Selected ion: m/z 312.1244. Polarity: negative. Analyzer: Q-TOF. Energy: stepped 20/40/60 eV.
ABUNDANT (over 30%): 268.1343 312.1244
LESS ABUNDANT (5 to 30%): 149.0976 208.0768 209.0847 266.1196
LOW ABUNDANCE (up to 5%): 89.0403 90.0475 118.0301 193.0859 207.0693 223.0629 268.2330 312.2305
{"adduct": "[M-H]-", "formula": "C18H19NO4", "fragments": "268.1343 C17H18NO2-; 266.1196 C17H16NO2-; 209.0847 C14H11NO-; 208.0768 C14H10NO-; 207.0693 C14H9NO-; 149.0976 C10H13O-; 118.0301 C7H4NO-", "groups": "carboxylic acid; amide; benzene ring", "smiles": "CC(C)OCc1ccc(C(=O)Nc2ccccc2C(=O)O)cc1"}
